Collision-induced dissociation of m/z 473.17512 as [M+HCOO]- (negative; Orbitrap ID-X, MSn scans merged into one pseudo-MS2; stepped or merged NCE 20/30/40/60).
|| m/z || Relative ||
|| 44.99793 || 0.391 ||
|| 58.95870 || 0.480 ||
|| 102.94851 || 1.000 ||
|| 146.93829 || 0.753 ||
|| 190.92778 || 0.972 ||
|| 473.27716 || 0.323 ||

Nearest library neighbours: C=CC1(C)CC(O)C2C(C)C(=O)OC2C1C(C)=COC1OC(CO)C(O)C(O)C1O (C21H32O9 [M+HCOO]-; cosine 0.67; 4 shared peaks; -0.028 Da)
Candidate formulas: C15H29F5N2O4S (+0.2 ppm), C21H22F2N6O2 (-0.7 ppm), C22H30ClFO5 (+0.8 ppm), C19H32F3O3PS (+1.7 ppm), C22H33ClO4S (-4.4 ppm); 87 CHNOPSFCl formulas within 5 ppm
Formula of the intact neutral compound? C21H22F2N6O2
double_bond_equivalents: 13
Chemical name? Larotrectinib
Can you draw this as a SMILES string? O=C(Nc1cnn2ccc(N3CCCC3c3cc(F)ccc3F)nc12)N1CCC(O)C1
